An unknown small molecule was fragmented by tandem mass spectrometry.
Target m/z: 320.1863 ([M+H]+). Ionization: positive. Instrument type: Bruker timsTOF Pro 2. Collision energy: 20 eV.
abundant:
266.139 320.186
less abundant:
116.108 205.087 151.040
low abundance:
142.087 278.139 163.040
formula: C18H25NO4
name: {1-[2-(cyclopropylmethoxy)-4-methoxybenzoyl]piperidin-4-yl}methanol
smiles: COc1ccc(C(=O)N2CCC(CO)CC2)c(OCC2CC2)c1
